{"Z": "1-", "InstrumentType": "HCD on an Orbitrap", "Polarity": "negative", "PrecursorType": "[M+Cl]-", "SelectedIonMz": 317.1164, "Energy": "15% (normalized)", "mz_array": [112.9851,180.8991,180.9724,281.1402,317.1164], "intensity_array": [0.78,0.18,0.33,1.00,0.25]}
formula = C16H18N4O
precursor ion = C16H18ClN4O-
smiles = N(C(=O)NC1(C)CCC1)c1cnc(-c2ccccc2)nc1
